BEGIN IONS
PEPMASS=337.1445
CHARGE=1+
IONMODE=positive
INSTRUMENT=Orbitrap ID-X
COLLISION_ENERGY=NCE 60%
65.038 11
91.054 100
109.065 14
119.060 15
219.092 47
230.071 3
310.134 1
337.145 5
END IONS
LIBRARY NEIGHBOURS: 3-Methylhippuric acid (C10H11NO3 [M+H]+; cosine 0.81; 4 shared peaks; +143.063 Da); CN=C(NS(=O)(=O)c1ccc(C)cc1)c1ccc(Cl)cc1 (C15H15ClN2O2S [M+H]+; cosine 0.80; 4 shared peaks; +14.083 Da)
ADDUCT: [M+H]+
FORMULA: C22H16N4
PRECURSOR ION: C22H17N4+
FRAGMENTS: 230.071 C15H8N3+, 219.092 C15H11N2+, 119.060 C7H7N2+, 91.054 C7H7+
GROUPS: benzene ring; imidazole
SMILES: Cc1ccc(-c2nnc(-n3cnc4ccccc43)c3ccccc23)cc1
